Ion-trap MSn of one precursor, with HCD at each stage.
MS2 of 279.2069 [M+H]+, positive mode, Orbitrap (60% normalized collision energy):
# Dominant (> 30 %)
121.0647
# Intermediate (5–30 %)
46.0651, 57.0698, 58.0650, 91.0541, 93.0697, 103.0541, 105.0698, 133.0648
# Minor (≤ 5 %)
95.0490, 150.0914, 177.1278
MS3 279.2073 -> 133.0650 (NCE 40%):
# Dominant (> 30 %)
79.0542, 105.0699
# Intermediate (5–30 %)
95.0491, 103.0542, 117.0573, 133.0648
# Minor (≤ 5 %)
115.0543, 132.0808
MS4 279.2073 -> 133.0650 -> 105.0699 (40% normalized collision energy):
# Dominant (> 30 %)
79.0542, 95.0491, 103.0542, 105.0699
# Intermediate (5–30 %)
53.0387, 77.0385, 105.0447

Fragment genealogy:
C16H27N2O2+ -(C7H18N2O)-> C9H9O+ -(CO)-> C8H9+
Formula	C16H26N2O2
Smiles	CCCCOc1cccc(CCNCC(=O)N(C)C)c1
Name	Evenamide
